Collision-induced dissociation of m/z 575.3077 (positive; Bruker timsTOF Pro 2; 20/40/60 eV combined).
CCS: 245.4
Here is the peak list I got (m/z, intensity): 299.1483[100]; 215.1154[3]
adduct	[2M+Na]+
formula	C14H20N4O2
groups	urea
smiles	Cc1nc(C2(NC(=O)NC3C=CCCC3)CCC2)no1
